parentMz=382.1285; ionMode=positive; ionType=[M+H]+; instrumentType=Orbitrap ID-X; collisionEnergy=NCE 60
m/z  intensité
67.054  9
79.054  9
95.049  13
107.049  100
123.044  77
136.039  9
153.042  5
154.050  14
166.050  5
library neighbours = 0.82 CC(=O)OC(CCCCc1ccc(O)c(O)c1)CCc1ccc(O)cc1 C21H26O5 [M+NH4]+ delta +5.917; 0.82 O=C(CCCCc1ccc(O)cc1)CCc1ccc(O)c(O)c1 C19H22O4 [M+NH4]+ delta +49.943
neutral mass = 381.1212
formula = C21H19NO6
rdbe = 13
class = Phenylmethylamines
smiles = O=C(O)c1cc(N(Cc2ccccc2O)Cc2cc(O)ccc2O)ccc1O
name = Lavendustin A
